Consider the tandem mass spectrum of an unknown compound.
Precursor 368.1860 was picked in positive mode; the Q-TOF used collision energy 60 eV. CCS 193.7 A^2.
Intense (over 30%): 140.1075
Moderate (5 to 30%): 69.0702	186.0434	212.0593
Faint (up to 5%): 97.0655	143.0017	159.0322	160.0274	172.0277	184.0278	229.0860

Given [M+H]+, one obtains M = 368.1860 - 1.0073 = 367.1787 Da.
Formula: C17H26ClN5O2, +3.3 ppm, RDBE 7 (one of 52 candidates at 10 ppm).
Assigned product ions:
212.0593 C9H11ClN3O+, loss of C8H16N2O
186.0434 C7H9ClN3O+, loss of C10H18N2O
140.1075 C8H14NO+, loss of C9H13ClN4O
69.0702 C5H9+, loss of C12H18ClN5O2
Which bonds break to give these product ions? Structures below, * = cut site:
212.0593 *CCN(CC*)c1nc(OC)ncc1Cl
140.1075 *CCNC(=O)C1CCCC1
69.0702 *C1CCCC1
The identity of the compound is COc1ncc(Cl)c(N2CCN(CCNC(=O)C3CCCC3)CC2)n1, formula C17H26ClN5O2.
